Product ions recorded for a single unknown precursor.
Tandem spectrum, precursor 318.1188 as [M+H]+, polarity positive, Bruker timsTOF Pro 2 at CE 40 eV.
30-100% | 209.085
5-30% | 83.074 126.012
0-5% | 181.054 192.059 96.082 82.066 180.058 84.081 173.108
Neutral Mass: 317.1106
Formula: C14H18ClF2N3O
Groups: amide; tertiary amine; pyridine; piperidine; aryl chloride
Smiles: O=C(NCC(F)F)C1CCCCN1Cc1ncccc1Cl
